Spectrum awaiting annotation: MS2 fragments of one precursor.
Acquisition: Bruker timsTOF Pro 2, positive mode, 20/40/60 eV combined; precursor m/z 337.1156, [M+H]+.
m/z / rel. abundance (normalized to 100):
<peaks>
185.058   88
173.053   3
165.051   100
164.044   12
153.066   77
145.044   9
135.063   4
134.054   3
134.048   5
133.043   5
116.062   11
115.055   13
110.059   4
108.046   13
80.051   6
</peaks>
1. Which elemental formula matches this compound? C17H15F3N2O2
2. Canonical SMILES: O=C(NC1(C(F)(F)F)CCc2ccccc21)c1cc(C2CC2)no1
